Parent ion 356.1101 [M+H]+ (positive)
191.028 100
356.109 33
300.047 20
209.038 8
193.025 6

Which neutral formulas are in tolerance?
C15H21N3O3S2 (+1.1 ppm), C9H18ClF4N5O3 (-1.7 ppm), C15H21F4NS2 (-6.6 ppm); 89 CHNOPSFCl formulas within 10 ppm
Deduce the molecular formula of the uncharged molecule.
C15H21N3O3S2
Assign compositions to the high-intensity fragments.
300.047 C11H14N3O3S2+, 191.028 C9H7N2OS+
Characteristic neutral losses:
C4H8 (butene) to 300.047
Which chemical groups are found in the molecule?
amide, sulfone, thioether, pyridine, imidazole
Compound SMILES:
CSc1nc(C(=O)NCCS(=O)(=O)C(C)(C)C)c2ccccn12
Instrument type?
Bruker timsTOF Pro 2
Which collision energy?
20 eV
Collision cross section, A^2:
182.1
